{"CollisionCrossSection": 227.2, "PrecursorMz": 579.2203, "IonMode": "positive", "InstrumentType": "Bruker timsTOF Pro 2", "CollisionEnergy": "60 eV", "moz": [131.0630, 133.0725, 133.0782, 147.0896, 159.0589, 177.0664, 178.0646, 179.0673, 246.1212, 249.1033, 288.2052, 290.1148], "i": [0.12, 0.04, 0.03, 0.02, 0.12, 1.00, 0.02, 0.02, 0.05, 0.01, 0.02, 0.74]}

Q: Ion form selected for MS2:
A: [2M+H]+
Q: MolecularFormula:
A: C14H15N3O4
Q: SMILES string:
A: O=C(O)C1COCCN1C(=O)Cc1c[nH]c2ncccc12
